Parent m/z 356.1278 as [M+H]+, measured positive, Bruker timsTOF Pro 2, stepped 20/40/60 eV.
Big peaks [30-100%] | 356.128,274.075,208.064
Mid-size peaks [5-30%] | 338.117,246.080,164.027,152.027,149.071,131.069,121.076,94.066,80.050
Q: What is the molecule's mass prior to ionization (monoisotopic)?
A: 355.1200
Q: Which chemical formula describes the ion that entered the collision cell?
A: C18H19ClN5O+
Q: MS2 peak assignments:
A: 274.075 C14H13ClN3O+, 246.080 C13H13ClN3+, 208.064 C10H11ClN3+
Q: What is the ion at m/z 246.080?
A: C13H13ClN3+
Q: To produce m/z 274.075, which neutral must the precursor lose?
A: C4H6N2
Q: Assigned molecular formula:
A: C18H18ClN5O
Q: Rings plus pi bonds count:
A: 12
Q: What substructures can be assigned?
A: amide, benzene ring, pyrazole, aryl chloride
Q: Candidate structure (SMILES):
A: Cc1cc(NC(=O)C2CC2c2cnn(C)c2)nn1-c1cccc(Cl)c1
